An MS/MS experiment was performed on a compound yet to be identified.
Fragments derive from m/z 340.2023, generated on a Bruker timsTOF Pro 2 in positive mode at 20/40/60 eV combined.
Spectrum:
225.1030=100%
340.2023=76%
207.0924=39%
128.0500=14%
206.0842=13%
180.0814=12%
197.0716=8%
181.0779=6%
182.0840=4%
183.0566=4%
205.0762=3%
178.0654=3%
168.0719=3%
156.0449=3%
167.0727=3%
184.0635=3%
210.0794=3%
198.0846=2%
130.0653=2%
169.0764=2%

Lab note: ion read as [M+H]+, so M = 340.2023 - 1.0073 = 339.1950 Da.
The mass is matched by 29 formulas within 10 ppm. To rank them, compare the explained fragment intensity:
C20H25N3O2 +1.0 ppm, 93%
C13H22FN9O +5.6 ppm, 85%
C12H29N5O4S +2.9 ppm, 83%
C11H27FN7O2P +0.7 ppm, 80%
C10H23F2N9O2 +2.2 ppm, 72%
The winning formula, C20H25N3O2, shows a +1.0 ppm deviation and RDBE 10.
Subformula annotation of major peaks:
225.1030 C14H13N2O+, loss of C6H13NO
207.0924 C14H11N2+, loss of C6H15NO2
206.0842 C14H10N2+, loss of C6H16NO2
197.0716 C12H9N2O+, loss of C8H17NO
183.0566 C11H7N2O+, loss of C9H19NO
182.0840 C12H10N2+, loss of C8H16NO2
181.0779 C12H9N2+, loss of C8H17NO2
180.0814 C13H10N+, loss of C7H16N2O2
128.0500 C9H6N+, loss of C11H20N2O2
Structure: COC1CCN(C(=O)c2cc3ccccc3nc2N2CCCC2)CC1 (C20H25N3O2).
